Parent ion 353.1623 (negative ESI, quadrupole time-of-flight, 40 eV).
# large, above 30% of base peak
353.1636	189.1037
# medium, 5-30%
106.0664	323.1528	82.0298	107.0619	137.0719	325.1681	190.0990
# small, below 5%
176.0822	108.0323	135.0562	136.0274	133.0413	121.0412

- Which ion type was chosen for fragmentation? [M-H]-
- Chemical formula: C19H22N4O3
- Structure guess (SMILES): Cc1ccc(N2CCN(C(=O)c3c[nH]nc3C3CCOC3)CC2=O)cc1
- What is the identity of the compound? 1-(4-methylphenyl)-4-[3-(oxolan-3-yl)-1H-pyrazole-4-carbonyl]piperazin-2-one
